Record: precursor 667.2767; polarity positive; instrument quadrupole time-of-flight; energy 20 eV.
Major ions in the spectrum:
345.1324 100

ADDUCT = [2M+Na]+
FORMULA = C18H18N4O2
FRAGMENTS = 345.1324 C18H18N4NaO2+
